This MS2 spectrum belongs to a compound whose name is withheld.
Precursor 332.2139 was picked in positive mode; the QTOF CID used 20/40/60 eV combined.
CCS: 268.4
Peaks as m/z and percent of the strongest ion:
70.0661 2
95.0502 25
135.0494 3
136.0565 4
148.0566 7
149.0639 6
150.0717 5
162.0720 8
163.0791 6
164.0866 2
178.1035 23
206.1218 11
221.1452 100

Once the [M+H]+ adduct is accounted for, M = 332.2139 - 1.0073 = 331.2066 Da.
16 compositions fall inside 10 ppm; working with C19H26FN3O (+1.9 ppm; RDBE 8).
Fragment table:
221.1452 C13H18FN2+, loss of C6H9NO
206.1218 C12H15FN2+, loss of C7H12NO
178.1035 C11H13FN+, loss of C8H14N2O
163.0791 C10H10FN+, loss of C9H17N2O
162.0720 C10H9FN+, loss of C9H18N2O
150.0717 C9H9FN+, loss of C10H18N2O
149.0639 C9H8FN+, loss of C10H19N2O
148.0566 C9H7FN+, loss of C10H20N2O
95.0502 C6H7O+, loss of C13H20FN3
Q: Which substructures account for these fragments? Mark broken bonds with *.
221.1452 *C(C)c1cc(F)ccc1N1CCN(C)CC1
150.0717 *CNC(C)c1cc(F)ccc1*
149.0639 *CNC(C)c1cc(F)ccc1*
148.0566 *CNC(C)c1cc(F)ccc1*
Hence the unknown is Cc1ccc(CNC(C)c2cc(F)ccc2N2CCN(C)CC2)o1, corresponding to C19H26FN3O.
